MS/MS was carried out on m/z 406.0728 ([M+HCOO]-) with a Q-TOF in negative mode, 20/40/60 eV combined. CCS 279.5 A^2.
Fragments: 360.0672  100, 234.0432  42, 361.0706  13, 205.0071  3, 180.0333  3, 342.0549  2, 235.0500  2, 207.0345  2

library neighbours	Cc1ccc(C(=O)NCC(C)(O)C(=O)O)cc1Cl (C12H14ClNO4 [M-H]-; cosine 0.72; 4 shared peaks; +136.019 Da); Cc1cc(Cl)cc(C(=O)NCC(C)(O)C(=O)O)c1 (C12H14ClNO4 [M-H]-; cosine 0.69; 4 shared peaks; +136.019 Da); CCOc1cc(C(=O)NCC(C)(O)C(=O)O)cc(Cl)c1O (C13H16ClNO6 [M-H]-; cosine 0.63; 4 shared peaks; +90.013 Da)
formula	C18H17Cl2N3O
fragments	360.0672 C18H16Cl2N3O-; 234.0432 C11H9ClN3O-
groups	alcohol; nitrile; benzene ring; pyridine; pyrrolidine; aryl chloride
smiles	Cc1c(Cl)cnc(N2CCC(O)(Cc3cccc(Cl)c3)C2)c1C#N
